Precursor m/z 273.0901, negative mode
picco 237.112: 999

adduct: [M+Cl]-
formula: C13H18O4
fragments: 237.112 C13H17O4-
np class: Polyketides > Phloroglucinols
groups: ketone, phenol, methoxy, benzene ring
smiles: CCCC(=O)c1c(OC)cc(O)c(CC)c1O
name: Deoxyphomalone
reported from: Leptosphaeria etheridgei
instrument: Orbitrap ID-X
collision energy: NCE 15%
